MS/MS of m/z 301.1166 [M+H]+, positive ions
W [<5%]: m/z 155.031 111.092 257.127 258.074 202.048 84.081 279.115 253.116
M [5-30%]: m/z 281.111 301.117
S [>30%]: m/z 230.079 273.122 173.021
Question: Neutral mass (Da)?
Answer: 300.1086
Question: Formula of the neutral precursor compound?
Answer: C14H15F3N2O2
Question: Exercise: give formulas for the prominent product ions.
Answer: 273.122 C13H16F3N2O+; 230.079 C11H11F3NO+; 173.021 C8H4F3O+
Question: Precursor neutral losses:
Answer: CO (carbon monoxide) to 273.122
Question: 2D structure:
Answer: CC1C(=O)NCCCN1C(=O)c1cccc(C(F)F)c1F
Question: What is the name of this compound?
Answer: 4-[3-(difluoromethyl)-2-fluorobenzoyl]-3-methyl-1,4-diazepan-2-one
Question: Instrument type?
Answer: Bruker timsTOF Pro 2
Question: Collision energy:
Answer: 20 eV
Question: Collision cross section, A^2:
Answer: 163.2
